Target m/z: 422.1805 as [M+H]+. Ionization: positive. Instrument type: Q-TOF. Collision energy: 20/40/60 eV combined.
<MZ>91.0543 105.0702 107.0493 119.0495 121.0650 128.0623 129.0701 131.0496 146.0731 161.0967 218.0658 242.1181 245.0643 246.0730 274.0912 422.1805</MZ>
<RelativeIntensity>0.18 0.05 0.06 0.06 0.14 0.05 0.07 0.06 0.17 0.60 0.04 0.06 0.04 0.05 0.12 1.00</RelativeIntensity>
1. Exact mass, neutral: 421.1726
2. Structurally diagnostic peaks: 91.0543 = benzyl/tropylium
3. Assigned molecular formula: C20H22F3N5O2
4. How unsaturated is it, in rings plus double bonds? 11
5. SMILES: CCOc1cc(CN2CCCC2c2cccc(OC)c2)nc2nc(C(F)(F)F)nn12
